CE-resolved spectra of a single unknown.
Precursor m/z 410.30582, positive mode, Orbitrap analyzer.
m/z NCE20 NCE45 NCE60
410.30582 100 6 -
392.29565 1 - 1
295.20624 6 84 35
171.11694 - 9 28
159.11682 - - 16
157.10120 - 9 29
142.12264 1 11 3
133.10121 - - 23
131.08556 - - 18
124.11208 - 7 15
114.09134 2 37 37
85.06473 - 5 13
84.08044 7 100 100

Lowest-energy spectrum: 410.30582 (C27H40NO2+) on top. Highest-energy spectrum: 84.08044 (C5H10N+) on top.
ADDUCT: [M+H]+
FRAGMENTS: 295.20624 C21H27O+; 171.11694 C13H15+; 159.11682 C12H15+; 157.10120 C12H13+; 142.12264 C8H16NO+; 133.10121 C10H13+; 131.08556 C10H11+; 124.11208 C8H14N+
FORMULA: C27H39NO2
CLASS: Fluorenes
NAME: Veratramine
SMILES: Cc1c(C(C)C2NCC(C)CC2O)ccc2c1CC1C2CC=C2CC(O)CCC21C
MAIN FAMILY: Melanthiaceae
